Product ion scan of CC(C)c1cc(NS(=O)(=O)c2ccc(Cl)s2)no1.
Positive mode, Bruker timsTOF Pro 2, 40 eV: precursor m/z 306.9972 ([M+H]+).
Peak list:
72.9845	239
80.0500	142
94.0654	293
95.0728	142
104.9564	999
111.0557	367
116.9564	487
117.9640	459
125.0712	52
126.0791	94
131.9671	153
132.9513	564
137.0171	129
180.9181	539
189.0334	206
CCS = 165.5
